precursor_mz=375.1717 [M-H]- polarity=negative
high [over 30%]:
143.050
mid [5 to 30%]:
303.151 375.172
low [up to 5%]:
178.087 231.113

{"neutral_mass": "376.1787", "formula": "C23H24N2O3", "fragments": "303.151 C20H19N2O-; 178.087 C10H12NO2-; 143.050 C10H7O-", "smiles": "CC(Oc1cccc2ccccc12)C(=O)Nc1ccc(CC(=O)N(C)C)cc1", "instrument": "Bruker timsTOF Pro 2", "collision_energy": "stepped 20/40/60 eV", "ccs": "204.2"}
